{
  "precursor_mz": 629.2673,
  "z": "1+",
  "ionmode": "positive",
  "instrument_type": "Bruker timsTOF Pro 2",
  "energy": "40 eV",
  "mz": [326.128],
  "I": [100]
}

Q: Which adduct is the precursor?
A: [2M+Na]+
Q: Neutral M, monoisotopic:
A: 303.1383
Q: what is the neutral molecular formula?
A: C16H18FN3O2
